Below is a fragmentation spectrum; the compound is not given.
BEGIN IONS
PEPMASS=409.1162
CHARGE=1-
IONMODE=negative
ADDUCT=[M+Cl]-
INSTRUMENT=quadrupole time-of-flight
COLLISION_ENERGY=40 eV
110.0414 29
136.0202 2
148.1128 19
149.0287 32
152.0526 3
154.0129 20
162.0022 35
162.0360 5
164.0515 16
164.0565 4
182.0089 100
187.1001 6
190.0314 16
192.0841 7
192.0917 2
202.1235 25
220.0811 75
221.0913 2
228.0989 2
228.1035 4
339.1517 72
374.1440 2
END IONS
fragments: 182.0089 C8H5FNOS-, 162.0022 C8H4NOS-, 154.0129 C7H5FNS-, 148.1128 C10H14N-, 110.0414 C6H5FN-
formula: C20H23FN2O2S
smiles: CC(C)(C)c1ccc(NC(=O)CSCC(=O)Nc2ccc(F)cc2)cc1
